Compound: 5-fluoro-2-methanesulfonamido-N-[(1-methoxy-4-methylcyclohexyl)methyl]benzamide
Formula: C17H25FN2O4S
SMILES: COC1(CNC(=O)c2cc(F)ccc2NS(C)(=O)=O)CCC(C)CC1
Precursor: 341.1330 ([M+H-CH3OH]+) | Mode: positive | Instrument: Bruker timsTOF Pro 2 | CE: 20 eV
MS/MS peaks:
#MZ, Rel. Int. [%], Annotation
109.1017, 48, C8H13+
124.1123, 8, C8H14N+
126.1284, 20, C8H16N+
152.1076, 2, C9H14NO+
154.0540, 5, 
216.0136, 100, C8H7FNO3S+
233.0397, 15, 
245.0401, 4, C9H10FN2O3S+
262.1493, 8, 
341.1329, 29, C16H22FN2O3S+
CCS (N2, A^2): 182.1
